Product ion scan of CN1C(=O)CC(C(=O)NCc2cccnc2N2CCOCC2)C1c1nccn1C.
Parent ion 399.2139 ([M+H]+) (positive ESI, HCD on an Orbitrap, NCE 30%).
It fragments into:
mz,intensity,formula
83.060,3,C4H7N2+
124.087,7,C6H10N3+
149.071,3,C8H9N2O+
149.107,3,C9H13N2+
165.102,16,C9H13N2O+
177.102,100,C10H13N2O+
178.098,4,C9H12N3O+
180.113,2,C9H14N3O+
194.129,2,C10H16N3O+
206.093,26,C10H12N3O2+
220.108,2,C11H14N3O2+
235.119,32,C11H15N4O2+
399.214,4,C20H27N6O3+
